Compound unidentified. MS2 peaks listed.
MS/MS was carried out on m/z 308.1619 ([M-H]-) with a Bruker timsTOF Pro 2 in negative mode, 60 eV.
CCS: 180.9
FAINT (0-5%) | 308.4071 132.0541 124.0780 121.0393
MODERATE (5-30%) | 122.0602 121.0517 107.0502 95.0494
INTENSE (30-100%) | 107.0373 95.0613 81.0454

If [M-H]- is correct, the neutral compound is 308.1619 + 1.0073 = 309.1692 Da.
10 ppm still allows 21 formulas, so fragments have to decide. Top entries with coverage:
C15H23N3O4 +1.0 ppm, 100%
C13H20FN7O -7.0 ppm, 99%
C11H19N9O2 +9.7 ppm, 100%
In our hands C15H23N3O4 and C11H19N9O2 covered the product ions equally; we went with C15H23N3O4 (+1.0 ppm, RDBE 6).
Candidate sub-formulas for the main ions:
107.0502 C7H7O-, loss of C8H15N3O3
107.0373 C6H5NO-, loss of C9H17N2O3
95.0613 C5H7N2-, loss of C10H15NO4
95.0494 C6H7O-, loss of C9H15N3O3
81.0454 C4H5N2-, loss of C11H17NO4
Suggested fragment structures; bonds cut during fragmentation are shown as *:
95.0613 *c1cc(C)nn1C
The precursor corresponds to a C15H23N3O4 species with structure CCOC1CC(NC(=O)c2cc(C)nn2C)(C(=O)O)C1(C)C.
